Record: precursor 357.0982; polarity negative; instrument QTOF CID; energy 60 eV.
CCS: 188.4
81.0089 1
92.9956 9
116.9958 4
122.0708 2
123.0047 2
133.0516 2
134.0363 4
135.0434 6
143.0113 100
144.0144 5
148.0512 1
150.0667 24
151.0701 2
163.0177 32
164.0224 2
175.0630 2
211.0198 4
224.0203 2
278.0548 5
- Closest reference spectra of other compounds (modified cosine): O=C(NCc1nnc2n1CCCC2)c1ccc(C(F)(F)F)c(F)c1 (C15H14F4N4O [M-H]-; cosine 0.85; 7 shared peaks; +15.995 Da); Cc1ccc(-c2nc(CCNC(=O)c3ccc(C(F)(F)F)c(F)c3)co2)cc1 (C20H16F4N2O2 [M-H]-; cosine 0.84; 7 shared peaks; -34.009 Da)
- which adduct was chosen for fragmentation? [M-H]-
- Which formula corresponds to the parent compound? C15H14F4N4O2
- PRECURSOR_FORMULA: C15H13F4N4O2-
- Elucidated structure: CC(C)c1n[nH]c(C(N)=O)c1NC(=O)c1cccc(C(F)(F)F)c1F
